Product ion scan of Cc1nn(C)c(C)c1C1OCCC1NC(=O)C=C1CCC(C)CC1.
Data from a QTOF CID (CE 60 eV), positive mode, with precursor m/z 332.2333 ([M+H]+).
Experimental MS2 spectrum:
123.093:53 "C7H11N2+"
111.092:57 "C6H11N2+"
109.102:58 "C8H13+"
95.086:50 "C7H11+"
93.070:100 "C7H9+"
91.055:56 "C7H7+"
81.070:56 "C6H9+"
77.039:40 "C6H5+"
